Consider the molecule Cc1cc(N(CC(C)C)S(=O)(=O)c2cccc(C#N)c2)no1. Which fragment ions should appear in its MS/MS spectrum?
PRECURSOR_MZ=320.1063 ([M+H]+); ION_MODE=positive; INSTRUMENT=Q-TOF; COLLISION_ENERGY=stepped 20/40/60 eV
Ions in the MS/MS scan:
98.0477, 12% | 102.0342, 32% | 111.0555, 7% | 156.0563, 6% | 169.0404, 28% | 264.0445, 100% | 266.0417, 7% | 320.1064, 31%
CCS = 173.0
